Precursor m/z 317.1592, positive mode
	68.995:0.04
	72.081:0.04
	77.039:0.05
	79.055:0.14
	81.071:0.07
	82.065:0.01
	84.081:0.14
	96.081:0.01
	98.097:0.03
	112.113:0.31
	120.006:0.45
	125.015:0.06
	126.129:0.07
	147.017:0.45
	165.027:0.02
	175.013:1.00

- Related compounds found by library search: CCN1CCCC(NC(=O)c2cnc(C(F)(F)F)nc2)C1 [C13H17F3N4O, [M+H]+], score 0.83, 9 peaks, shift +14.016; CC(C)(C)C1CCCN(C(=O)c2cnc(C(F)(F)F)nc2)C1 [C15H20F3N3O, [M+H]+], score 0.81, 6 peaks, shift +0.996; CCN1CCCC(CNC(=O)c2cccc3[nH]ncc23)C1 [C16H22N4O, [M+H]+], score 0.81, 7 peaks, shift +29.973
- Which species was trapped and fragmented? [M+H]+
- Possible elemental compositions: C11H20F4N4O2 (-1.0 ppm), C9H25FN6OS2 (+1.2 ppm), C14H19F3N4O (+2.6 ppm), C14H27F3S2 (+4.1 ppm), C13H23F3O5 (+6.8 ppm); 37 CHNOPSFCl formulas within 10 ppm
- What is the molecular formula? C14H19F3N4O
- State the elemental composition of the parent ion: C14H20F3N4O+
- Elucidated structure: CCN1CCCCC1CNC(=O)c1cnc(C(F)(F)F)nc1
- Which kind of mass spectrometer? Bruker timsTOF Pro 2
- CE: 60 eV
- CCS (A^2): 175.6
